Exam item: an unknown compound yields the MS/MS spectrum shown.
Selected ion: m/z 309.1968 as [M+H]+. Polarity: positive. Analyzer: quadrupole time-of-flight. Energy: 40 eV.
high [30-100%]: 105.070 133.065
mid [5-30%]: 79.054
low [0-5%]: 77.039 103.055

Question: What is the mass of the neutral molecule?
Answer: 308.1889
Question: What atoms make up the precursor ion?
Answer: C20H25N2O+
Question: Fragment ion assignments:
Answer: 133.065 C9H9O+, 105.070 C8H9+, 79.054 C6H7+
Question: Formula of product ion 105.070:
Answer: C8H9+
Question: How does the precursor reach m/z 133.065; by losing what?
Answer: C11H16N2
Question: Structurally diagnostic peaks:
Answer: 77.039 = phenyl
Question: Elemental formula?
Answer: C20H24N2O
Question: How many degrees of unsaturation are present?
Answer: 10
Question: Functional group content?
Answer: amide, aniline nitrogen, benzene ring, piperidine
Question: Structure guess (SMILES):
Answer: Cc1ccc(C(=O)N2CCC(Nc3ccccc3)CC2)c(C)c1
